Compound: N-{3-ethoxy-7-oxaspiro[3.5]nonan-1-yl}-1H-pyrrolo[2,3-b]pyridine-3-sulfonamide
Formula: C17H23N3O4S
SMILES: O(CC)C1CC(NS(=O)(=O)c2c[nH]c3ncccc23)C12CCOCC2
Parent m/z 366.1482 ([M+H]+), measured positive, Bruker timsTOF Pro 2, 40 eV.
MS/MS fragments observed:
> 30 %: [133.0403 181.0075]
5–30 %: [117.0452 123.0812 93.0700 198.0341 95.0858 140.1080 79.0543 119.0601 77.0390 91.0543 183.0050]
≤ 5 %: [122.0970 105.0702 81.0701]
Ion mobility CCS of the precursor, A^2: 189.1
